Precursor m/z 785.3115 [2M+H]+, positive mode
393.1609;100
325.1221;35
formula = C18H24N4O4S
rdbe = 9
instrument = Bruker timsTOF Pro 2
collision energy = stepped 20/40/60 eV
ccs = 260.8
